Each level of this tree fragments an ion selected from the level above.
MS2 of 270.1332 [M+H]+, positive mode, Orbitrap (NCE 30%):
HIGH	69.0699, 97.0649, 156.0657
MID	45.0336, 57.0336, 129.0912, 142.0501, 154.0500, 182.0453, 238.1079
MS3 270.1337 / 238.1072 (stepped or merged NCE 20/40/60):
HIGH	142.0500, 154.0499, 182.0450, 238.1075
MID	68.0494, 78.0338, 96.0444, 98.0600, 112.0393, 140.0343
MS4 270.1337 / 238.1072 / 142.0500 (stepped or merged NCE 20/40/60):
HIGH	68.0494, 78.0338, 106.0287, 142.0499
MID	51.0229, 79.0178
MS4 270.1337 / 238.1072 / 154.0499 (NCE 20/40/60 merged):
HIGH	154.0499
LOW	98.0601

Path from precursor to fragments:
C13H20NO5+, minus CH4O gives C12H16NO4+, minus C6H8O gives C6H8NO3+
C13H20NO5+, minus CH4O gives C12H16NO4+, minus C5H8O gives C7H8NO3+
Top-ranked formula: C13H19NO5
Structure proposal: COC(O)(CC(C)C)C1Oc2cc(C)[nH]c(=O)c2O1
